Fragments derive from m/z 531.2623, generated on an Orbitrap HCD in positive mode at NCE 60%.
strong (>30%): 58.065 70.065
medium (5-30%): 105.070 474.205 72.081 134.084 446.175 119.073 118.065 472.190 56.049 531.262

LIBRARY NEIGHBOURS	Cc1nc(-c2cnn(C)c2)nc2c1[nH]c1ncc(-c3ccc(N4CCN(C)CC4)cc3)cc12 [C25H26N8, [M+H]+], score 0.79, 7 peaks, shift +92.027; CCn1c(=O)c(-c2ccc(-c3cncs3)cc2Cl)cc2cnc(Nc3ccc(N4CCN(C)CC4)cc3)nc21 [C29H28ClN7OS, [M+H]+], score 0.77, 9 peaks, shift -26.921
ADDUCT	[M+H]+
FORMULA	C31H30N8O
PRECURSOR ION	C31H31N8O+
CLASS	Piperazines
SMILES	Cc1cccc(C)c1-n1c(=O)c2cnc(Nc3ccc(N4CCN(C)CC4)cc3)nc2n2c3ccccc3nc12
NAME	Lck Inhibitor
